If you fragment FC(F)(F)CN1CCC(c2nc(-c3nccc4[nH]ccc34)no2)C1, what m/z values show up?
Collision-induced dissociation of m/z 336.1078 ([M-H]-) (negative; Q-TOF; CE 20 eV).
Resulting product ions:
BIG PEAKS, >30% at m/z 157.0513.
MID-SIZE PEAKS, 5-30% at m/z 220.0710 / 336.1090.
CCS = 179.7
